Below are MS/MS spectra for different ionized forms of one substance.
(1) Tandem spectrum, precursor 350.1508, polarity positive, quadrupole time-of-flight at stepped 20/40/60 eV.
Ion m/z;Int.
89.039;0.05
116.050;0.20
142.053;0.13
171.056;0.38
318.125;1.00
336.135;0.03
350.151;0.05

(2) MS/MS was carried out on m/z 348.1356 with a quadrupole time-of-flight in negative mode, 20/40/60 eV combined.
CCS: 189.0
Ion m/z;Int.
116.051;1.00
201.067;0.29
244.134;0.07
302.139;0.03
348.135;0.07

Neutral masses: 349.1435 from 350.1508 as [M+H]+, 349.1429 from 348.1356 as [M-H]-.
Question: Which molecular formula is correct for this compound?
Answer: C20H19N3O3
Question: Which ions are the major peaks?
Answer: from the [M+H]+ precursor, 318.125 C19H16N3O2+; 171.056 C10H7N2O+; 142.053 C9H6N2+; 116.050 C8H6N+; 89.039 C7H5+
Question: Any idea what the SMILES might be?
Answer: COC(=O)c1cc(C(=O)Nc2c(C)cccc2C)n(-c2ccccc2)n1
